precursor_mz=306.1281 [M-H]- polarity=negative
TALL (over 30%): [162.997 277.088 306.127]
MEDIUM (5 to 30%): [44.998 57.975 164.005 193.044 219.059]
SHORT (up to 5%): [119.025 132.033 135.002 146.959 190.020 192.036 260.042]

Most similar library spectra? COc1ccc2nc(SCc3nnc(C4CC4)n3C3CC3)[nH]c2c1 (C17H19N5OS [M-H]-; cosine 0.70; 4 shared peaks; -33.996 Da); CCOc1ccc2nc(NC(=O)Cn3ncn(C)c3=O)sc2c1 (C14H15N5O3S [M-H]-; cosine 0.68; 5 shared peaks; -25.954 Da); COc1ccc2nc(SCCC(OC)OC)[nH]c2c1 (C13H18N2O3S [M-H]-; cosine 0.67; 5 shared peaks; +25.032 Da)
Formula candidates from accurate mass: C15H21N3O2S (-0.2 ppm), C14H23ClFNO3 (+1.1 ppm), C13H23FNO4P (+1.6 ppm), C10H21F4N3OS (+4.0 ppm); 15 CHNOPSFCl formulas within 5 ppm
What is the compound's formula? C15H21N3O2S
Which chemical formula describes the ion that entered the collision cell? C15H20N3O2S-
Inferred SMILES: CCOc1ccc2nc(SCCN3CCOCC3)[nH]c2c1
Best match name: Fabomotizole
Instrument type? Orbitrap ID-X
Which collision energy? stepped or merged NCE 20/30/60
